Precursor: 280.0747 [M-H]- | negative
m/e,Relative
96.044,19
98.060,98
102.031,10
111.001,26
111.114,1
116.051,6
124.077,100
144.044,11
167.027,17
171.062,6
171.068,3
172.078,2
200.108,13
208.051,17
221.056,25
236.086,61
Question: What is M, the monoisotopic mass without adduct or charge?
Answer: 281.0819
Question: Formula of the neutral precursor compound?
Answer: C14H16ClNO3
Question: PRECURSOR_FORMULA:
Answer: C14H15ClNO3-
Question: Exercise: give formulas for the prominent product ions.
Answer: 236.086 C13H15ClNO-, 200.108 C13H14NO-, 167.027 C9H8ClO-, 144.044 C9H6NO-, 124.077 C7H10NO-, 111.001 C6H4Cl-, 98.060 C5H8NO-, 96.044 C5H6NO-
Question: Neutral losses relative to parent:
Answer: CO2 (carbon dioxide) to 236.086
Question: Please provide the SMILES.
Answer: CC(NC(=O)C1(C(=O)O)CCC1)c1cccc(Cl)c1
Question: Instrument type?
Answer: Bruker timsTOF Pro 2
Question: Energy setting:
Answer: 40 eV
Question: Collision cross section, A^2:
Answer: 241.9
